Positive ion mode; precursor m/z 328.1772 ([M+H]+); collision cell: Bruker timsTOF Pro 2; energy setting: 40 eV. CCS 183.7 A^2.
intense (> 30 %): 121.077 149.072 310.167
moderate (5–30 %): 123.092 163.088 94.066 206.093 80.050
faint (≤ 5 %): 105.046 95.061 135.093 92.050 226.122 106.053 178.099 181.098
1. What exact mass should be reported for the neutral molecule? 327.1695
2. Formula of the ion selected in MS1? C17H22N5O2+
3. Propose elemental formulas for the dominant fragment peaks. 310.167 C17H20N5O+, 149.072 C8H9N2O+, 121.077 C7H9N2+
4. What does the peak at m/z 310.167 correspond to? C17H20N5O+
5. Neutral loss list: H2O (water) to 310.167
6. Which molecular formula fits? C17H21N5O2
7. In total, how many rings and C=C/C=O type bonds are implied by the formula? 10
8. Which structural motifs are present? amide, aniline nitrogen, pyridine, morpholine, pyrazole
9. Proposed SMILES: Cn1ncc(C(=O)Nc2ccc(N3CCOCC3)cn2)c1C1CC1
